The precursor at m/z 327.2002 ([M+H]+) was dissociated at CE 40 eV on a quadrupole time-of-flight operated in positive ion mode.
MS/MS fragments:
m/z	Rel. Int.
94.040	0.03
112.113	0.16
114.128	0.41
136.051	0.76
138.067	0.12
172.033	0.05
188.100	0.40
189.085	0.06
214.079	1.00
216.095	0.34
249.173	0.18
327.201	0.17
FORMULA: C16H24F2N4O
SMILES: CCC1C(C)CCN1C(=O)c1cnn2c1NC(C)CC2C(F)F
